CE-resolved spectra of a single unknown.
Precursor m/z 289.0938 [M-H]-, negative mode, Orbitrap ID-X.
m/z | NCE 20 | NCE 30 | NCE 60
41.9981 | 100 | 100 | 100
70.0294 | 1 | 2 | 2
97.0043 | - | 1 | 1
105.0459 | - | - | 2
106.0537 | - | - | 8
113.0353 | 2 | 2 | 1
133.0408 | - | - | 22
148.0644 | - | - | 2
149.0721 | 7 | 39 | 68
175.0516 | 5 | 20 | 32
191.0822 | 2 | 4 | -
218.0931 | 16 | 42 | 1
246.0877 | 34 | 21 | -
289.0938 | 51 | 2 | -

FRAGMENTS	246.0877 C12H12N3O3-, 218.0931 C11H12N3O2-, 175.0516 C9H7N2O2-, 149.0721 C8H9N2O-, 133.0408 C7H5N2O-, 41.9981 CNO-
FORMULA	C13H14N4O4
SMILES	CC(=O)Nc1ccc(NC(=O)CN2CC(=O)NC2=O)cc1
